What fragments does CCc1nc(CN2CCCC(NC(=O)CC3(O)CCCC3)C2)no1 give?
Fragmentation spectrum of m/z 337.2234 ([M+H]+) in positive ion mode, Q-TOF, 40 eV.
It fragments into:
(96.0810, 100)
(113.1076, 6)
(138.1031, 10)
(139.0872, 10)
(192.1391, 7)
(194.1293, 10)
(221.1655, 35)
(239.1760, 9)
CCS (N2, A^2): 184.6
